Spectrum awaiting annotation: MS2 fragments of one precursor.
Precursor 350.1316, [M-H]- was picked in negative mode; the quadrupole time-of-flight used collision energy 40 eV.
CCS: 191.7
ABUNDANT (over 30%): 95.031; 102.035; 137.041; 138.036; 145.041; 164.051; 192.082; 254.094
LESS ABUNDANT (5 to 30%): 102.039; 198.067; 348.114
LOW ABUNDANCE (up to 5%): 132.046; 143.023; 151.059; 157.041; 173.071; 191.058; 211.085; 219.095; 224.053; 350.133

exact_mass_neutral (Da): 351.1383. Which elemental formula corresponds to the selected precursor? C20H17FN3O2-. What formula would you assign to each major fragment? 254.094 C14H12N3O2-, 198.067 C11H8N3O-, 192.082 C11H11FNO-, 145.041 C8H5N2O-, 138.036 C7H5FNO-, 137.041 C8H6FO-, 102.035 C7H4N-, 95.031 C6H4F-. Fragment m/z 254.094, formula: C14H12N3O2-. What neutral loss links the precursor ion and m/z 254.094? C6H5F. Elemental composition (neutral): C20H18FN3O2. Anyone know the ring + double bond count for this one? 13. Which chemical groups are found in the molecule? amide; nitrile; benzene ring; piperidine; aryl fluoride. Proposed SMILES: N#Cc1cccc(C(=O)N2CCC(NC(=O)c3ccc(F)cc3)CC2)c1.
